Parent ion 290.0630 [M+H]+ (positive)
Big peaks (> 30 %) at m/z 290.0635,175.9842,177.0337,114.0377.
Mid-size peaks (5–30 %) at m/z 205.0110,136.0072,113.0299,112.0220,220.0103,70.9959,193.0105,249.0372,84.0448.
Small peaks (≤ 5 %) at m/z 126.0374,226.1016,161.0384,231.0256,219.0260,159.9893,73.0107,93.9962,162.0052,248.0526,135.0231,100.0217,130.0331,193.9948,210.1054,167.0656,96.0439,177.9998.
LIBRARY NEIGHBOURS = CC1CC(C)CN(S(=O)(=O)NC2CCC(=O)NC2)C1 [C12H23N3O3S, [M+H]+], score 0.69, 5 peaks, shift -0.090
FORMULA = C10H15N3O3S2
FRAGMENTS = 205.0110 C6H9N2O2S2+; 177.0337 C5H9N2O3S+; 175.9842 C5H6NO2S2+; 114.0377 C5H8NS+; 113.0299 C5H7NS+
GROUPS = amide, sulfonamide, thiazole
SMILES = C1C(NC(C)=O)CN1S(=O)(=O)c1sc(C)nc1C
INSTRUMENT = Bruker timsTOF Pro 2
COLLISION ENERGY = stepped 20/40/60 eV
CCS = 156.4
